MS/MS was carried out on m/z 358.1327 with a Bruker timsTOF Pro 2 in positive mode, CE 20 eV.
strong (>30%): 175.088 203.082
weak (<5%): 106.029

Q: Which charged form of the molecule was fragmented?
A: [M+H]+
Q: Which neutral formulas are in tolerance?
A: C19H20ClN3O2 (+2.9 ppm), C12H23NO11 (-4.7 ppm), C13H19N5O7 (-8.5 ppm); 74 CHNOPSFCl formulas within 10 ppm
Q: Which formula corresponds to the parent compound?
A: C19H20ClN3O2
Q: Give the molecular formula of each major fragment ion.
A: 203.082 C11H11N2O2+
Q: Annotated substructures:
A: amide, benzene ring, pyridine, pyrrolidine, aryl chloride
Q: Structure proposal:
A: C1CCN(C(=O)c2ccccn2)C1C(=O)NCc1cc(Cl)ccc1C
